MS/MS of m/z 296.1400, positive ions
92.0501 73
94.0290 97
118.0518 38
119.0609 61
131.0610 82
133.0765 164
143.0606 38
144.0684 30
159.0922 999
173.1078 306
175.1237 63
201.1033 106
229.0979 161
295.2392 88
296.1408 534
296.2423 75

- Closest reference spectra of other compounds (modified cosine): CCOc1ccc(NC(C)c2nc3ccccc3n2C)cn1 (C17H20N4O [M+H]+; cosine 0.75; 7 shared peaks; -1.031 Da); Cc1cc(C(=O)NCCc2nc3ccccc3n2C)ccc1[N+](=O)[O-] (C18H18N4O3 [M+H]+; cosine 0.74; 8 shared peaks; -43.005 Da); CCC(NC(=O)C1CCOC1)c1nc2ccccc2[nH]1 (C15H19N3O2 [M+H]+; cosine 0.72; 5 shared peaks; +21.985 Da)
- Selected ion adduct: [M+H-NH3]+
- What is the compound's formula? C17H20N4O2
- RDB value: 10
- Functional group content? amide, aniline nitrogen, benzene ring, piperidine
- Resolved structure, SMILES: O=C(Nc1ccc(C(N)=O)c(N2CCCCC2)c1)c1ccc[nH]1
- Which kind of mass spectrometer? Bruker timsTOF Pro 2
- Collision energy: stepped 20/40/60 eV
- Collision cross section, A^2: 174.1
